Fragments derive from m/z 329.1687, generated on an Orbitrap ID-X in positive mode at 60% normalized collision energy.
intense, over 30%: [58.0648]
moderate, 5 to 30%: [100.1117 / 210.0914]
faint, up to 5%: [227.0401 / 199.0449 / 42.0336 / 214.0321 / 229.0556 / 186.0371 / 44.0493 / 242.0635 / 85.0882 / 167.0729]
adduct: [M+H]+
candidate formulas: C19H24N2OS (+1.5 ppm), C11H20N8O4 (+2.0 ppm), C9H22F2N8OS (+2.7 ppm), C16H22F6 (-3.5 ppm); 20 CHNOPSFCl formulas within 5 ppm
formula: C19H24N2OS
diagnostic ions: 58.0648 = dimethyliminium
smiles: COc1ccc2c(c1)N(CC(C)CN(C)C)c1ccccc1S2
name: Levomepromazine
